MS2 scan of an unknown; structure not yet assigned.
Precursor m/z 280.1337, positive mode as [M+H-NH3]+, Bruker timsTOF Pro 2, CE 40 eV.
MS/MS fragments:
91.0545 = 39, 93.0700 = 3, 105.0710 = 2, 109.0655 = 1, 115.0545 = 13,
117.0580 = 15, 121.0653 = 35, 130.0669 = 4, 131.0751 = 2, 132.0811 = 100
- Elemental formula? C18H20N2O2
- Putative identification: N-[(1R,2R)-1-amino-2,3-dihydro-1H-inden-2-yl]-2-(2-methoxyphenyl)acetamide
- Report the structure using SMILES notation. COc1ccccc1CC(=O)NC1Cc2ccccc2C1N
